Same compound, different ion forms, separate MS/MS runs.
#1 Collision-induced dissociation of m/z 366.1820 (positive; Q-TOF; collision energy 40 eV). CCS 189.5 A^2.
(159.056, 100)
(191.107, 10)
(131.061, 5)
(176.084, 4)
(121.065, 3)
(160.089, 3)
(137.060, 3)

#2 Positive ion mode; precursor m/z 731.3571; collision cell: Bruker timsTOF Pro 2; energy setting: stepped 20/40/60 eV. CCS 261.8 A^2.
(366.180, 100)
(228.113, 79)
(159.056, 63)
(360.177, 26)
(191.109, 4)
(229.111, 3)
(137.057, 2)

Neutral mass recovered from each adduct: 365.1747 from 366.1820 as [M+H]+, 365.1749 from 731.3571 as [2M+H]+.
{"formula": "C21H23N3O3", "fragments": "from the [2M+H]+ precursor, 366.180 C21H24N3O3+; 228.113 C13H14N3O+; 159.056 C9H7N2O+", "smiles": "COc1ccc(C2CCCN2C(=O)c2cn3ccc(C)cc3n2)c(OC)c1"}
